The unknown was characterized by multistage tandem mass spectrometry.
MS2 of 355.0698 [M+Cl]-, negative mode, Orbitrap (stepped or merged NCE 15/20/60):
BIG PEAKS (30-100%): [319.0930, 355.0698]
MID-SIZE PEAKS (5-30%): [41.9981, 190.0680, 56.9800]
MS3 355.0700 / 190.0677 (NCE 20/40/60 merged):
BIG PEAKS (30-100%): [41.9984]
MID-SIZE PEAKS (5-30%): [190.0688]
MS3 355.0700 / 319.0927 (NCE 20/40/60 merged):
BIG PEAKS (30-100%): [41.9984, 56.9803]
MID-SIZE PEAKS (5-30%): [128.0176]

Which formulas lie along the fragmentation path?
C13H18ClF2N2O3S-, minus ClH gives C13H17F2N2O3S-
Q: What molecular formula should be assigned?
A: C13H18F2N2O3S
Q: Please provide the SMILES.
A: COCc1ncc(C(=O)NCC2(O)CCC(F)(F)CC2)s1
